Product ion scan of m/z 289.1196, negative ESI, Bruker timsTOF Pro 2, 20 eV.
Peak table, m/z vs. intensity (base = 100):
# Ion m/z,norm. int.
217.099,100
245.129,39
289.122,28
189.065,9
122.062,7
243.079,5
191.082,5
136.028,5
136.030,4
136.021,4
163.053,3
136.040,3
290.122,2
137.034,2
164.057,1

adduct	[M-H]-
formula	C15H18N2O4
smiles	O=C(NC1CC1C1CC1C(=O)O)c1coc(C2CCC2)n1
